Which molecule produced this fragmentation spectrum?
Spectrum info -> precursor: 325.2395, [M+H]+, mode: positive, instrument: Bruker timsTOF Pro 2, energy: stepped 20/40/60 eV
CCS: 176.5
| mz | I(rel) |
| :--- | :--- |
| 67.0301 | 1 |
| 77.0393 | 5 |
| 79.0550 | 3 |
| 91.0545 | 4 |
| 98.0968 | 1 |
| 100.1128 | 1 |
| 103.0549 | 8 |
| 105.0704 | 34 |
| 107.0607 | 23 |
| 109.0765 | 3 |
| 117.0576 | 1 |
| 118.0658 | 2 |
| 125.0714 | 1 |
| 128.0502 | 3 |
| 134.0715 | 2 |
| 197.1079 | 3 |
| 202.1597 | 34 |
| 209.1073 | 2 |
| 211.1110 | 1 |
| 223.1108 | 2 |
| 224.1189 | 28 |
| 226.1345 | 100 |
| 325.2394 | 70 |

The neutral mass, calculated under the [M+H]+ assumption, is 325.2395 - 1.0073 = 324.2322 Da.
Only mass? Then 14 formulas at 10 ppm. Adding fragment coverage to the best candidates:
C20H28N4 +2.5 ppm, 99%
C10H26F2N10 +3.8 ppm, 65%
C12H32N6O2S +4.6 ppm, 53%
Record: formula C20H28N4; mass accuracy +2.5 ppm; RDBE 9; chosen by fragment support.
Taking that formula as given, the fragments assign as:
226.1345 C14H16N3+, loss of C6H13N
224.1189 C14H14N3+, loss of C6H15N
202.1597 C14H20N+, loss of C6H9N3
107.0607 C6H7N2+, loss of C14H22N2
105.0704 C8H9+, loss of C12H20N4
Parts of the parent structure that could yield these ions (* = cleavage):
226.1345 *Cc1ccccc1CNc1nc(C)cc(C)n1
224.1189 *Cc1ccccc1CNc1nc(C)cc(C)n1
202.1597 *Cc1ccccc1CN1CCCCCC1
107.0607 *c1nc(C)cc(C)n1
Compound: Cc1cc(C)nc(NCc2ccccc2CN2CCCCCC2)n1; Formula: C20H28N4
